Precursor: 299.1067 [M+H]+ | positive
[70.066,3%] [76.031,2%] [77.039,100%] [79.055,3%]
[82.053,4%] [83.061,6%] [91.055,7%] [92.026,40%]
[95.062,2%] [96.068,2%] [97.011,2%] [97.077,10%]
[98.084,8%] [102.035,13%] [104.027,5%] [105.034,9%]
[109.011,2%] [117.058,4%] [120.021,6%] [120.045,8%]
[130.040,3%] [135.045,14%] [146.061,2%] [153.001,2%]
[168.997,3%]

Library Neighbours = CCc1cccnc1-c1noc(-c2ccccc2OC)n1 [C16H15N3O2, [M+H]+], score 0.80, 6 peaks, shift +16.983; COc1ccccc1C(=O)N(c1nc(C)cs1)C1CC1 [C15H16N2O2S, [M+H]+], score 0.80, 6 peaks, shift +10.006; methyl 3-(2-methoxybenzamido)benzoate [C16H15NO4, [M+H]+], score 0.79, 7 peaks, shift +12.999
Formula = C13H18N2O4S
Precursor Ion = C13H19N2O4S+
Fragments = 135.045 C8H7O2+, 105.034 C7H5O+, 97.077 C5H9N2+, 92.026 C6H4O+, 77.039 C6H5+
Diagnostic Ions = 105.034 = benzoyl; 77.039 = phenyl
Smiles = COC(=O)c1ccccc1S(=O)(=O)N1CCN(C)CC1
Instrument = Bruker timsTOF Pro 2
Collision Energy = 60 eV
Ccs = 160.3
